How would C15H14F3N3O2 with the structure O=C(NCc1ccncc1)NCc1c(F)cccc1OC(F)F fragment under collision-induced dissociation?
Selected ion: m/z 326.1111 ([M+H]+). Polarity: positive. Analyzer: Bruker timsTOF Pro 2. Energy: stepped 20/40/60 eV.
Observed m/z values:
326.1117   95 C15H15F3N3O2+
175.0372   14 C8H6F3O+
135.0558   100 C7H7N2O+
127.0358   13 C7H5F2+
107.0607   25 C6H7N2+
93.0574   36 C6H7N+
80.0495   18 C5H6N+
